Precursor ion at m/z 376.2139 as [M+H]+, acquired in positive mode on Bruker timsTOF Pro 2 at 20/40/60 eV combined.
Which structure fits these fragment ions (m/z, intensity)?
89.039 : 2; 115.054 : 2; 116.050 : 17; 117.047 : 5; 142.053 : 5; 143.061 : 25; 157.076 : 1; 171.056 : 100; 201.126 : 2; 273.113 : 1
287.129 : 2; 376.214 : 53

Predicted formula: C22H25N5O
functional_groups: amide; tertiary amine; aniline nitrogen; benzene ring; piperazine; pyrazole
Give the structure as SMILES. CCN1CCN(c2ccccc2NC(=O)c2ccc(-n3cccn3)cc2)CC1
